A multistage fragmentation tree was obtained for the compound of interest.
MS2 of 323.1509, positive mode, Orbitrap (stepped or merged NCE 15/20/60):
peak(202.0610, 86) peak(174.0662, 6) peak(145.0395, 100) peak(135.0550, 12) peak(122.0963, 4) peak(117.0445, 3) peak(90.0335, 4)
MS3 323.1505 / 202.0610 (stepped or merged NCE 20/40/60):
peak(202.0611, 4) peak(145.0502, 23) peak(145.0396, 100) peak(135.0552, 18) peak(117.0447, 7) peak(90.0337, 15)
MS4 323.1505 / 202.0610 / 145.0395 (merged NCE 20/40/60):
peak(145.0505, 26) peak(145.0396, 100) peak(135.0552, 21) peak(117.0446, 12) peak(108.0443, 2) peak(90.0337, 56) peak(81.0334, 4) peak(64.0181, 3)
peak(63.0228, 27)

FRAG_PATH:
C18H19N4O2+, minus C8H11N gives C10H8N3O2+, minus C2H3NO gives C8H5N2O+
1. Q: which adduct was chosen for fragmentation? [M+H]+
2. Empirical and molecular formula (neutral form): C18H18N4O2
3. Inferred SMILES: Cc1cccc(C)c1NC(=O)CNC(=O)c1ccc2[nH]ncc2c1
4. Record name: N-(2,6-dimethylphenyl)-2-[(1H-indazol-5-yl)formamido]acetamide
